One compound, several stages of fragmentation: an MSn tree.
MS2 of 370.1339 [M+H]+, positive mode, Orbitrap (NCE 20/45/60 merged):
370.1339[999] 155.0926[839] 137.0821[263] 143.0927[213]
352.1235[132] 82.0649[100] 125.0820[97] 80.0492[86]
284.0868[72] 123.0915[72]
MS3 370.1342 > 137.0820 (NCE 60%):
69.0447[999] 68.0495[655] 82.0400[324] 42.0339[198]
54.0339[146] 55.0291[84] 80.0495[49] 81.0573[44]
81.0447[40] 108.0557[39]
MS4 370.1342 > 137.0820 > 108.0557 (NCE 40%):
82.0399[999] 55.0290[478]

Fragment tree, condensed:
C15H21FN5O3S+ -(C9H12FNO3S)-> C6H9N4+ -(CH3N)-> C5H6N3+
Q: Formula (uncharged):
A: C15H20FN5O3S
Q: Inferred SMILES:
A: CC(O)c1nnc(N2CCN(S(=O)(=O)c3ccc(F)cc3)CC2)n1C
